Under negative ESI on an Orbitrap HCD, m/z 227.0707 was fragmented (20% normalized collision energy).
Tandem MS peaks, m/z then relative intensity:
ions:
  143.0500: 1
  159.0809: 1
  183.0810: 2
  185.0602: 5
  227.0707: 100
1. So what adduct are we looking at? [M-H]-
2. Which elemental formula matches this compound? C14H12O3
3. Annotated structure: Oc1ccc(C=Cc2cc(O)cc(O)c2)cc1
4. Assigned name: resveratrol
